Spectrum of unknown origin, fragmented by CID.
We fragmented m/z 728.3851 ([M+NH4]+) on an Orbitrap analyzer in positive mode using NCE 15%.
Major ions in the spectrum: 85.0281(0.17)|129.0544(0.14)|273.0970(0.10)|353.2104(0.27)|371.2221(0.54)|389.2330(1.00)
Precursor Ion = C36H58NO14+
Formula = C36H54O14
Class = Steroid lactones
Np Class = Terpenoids / Steroids
Groups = lactone; aldehyde; alcohol; methoxy; glycoside; steroid-type tetracycle
Name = Boivinide A
Smiles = COC1C(O)C(OC2CCC3(C=O)C(CCC4C3CCC3(C)C(C5=CC(=O)OC5)CCC43O)C2)OC(C)C1OC1OC(CO)C(O)C(O)C1O
Main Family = Apocynaceae
